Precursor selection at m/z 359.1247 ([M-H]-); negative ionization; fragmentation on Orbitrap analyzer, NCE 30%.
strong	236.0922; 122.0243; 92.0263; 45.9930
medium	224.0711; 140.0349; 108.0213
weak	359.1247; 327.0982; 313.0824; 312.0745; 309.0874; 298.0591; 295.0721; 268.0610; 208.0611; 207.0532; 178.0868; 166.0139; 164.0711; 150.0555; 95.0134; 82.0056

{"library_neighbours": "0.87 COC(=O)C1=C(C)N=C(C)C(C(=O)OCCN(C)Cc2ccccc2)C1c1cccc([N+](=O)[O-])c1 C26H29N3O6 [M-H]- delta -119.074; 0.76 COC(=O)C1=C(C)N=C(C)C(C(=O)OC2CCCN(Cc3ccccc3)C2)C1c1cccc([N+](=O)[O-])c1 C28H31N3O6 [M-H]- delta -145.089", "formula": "C18H20N2O6", "fragments": "236.0922 C12H14NO4-; 224.0711 C14H10NO2-; 122.0243 C6H4NO2-; 92.0263 C6H4O-; 45.9930 NO2-", "rdbe": "10", "smiles": "CCOC(=O)C1=C(C)NC(C)=C(C(=O)OC)C1c1cccc([N+](=O)[O-])c1", "name": "nitrendipine"}
